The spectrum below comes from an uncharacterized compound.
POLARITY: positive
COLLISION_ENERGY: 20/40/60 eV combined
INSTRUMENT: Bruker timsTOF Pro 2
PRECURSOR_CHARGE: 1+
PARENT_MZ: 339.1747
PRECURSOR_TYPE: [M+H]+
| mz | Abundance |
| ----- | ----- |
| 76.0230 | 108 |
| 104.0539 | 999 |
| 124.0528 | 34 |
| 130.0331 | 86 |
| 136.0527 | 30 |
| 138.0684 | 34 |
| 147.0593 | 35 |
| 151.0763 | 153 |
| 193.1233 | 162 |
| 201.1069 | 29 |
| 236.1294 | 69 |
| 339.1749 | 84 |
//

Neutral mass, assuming [M+H]+: 339.1747 - 1.0073 = 338.1674 Da.
Within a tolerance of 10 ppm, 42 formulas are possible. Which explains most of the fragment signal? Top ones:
C17H26N2O3S +3.0 ppm, 100%
C12H27ClN6OS +5.5 ppm, 100%
C11H27N6O2PS +6.0 ppm, 100%
C10H23FN8O2S +7.5 ppm, 100%
C12H24F2N6OS -7.7 ppm, 98%
Tied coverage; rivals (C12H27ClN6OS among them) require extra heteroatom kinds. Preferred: C17H26N2O3S, +3.0 ppm, RDBE 6.
Diagnostic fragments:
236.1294 C13H18NO3+, loss of C4H9NS
193.1233 C12H17O2+, loss of C5H10N2OS
147.0593 C5H11N2OS+, loss of C12H16O2
130.0331 C5H8NOS+, loss of C12H19NO2
124.0528 C7H8O2+, loss of C10H19N2OS
104.0539 C4H10NS+, loss of C13H17NO3
76.0230 C2H6NS+, loss of C15H21NO3
Assign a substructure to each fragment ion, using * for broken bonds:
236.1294 *C(=O)NCC(C)(C)c1ccc(OC)c(OC)c1
193.1233 *CC(C)(C)c1ccc(OC)c(OC)c1
147.0593 *NC(=O)N1CCSCC1
130.0331 *C(=O)N1CCSCC1
The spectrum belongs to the C17H26N2O3S compound COc1ccc(C(C)(C)CNC(=O)N2CCSCC2)cc1OC.
